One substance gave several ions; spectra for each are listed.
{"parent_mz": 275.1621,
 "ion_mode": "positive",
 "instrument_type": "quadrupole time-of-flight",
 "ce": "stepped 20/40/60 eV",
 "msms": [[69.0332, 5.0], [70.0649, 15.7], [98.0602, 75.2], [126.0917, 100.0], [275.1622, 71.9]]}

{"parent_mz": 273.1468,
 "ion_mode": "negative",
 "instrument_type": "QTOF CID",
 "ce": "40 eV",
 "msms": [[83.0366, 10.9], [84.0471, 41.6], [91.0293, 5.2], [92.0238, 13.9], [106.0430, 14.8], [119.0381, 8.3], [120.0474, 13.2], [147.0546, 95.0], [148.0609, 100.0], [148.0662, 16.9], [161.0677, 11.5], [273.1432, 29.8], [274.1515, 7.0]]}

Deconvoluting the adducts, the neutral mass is 274.1548 from 275.1621 as [M+H]+, 274.1541 from 273.1468 as [M-H]-.
1. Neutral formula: C13H18N6O
2. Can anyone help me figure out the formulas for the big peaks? from the [M+H]+ precursor, 126.0917 C7H12NO+; 98.0602 C5H8NO+; 70.0649 C4H8N+; 69.0332 C4H5O+
3. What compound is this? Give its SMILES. n1cnn2c(NCCCN3CCCC3=O)cc(C)nc12
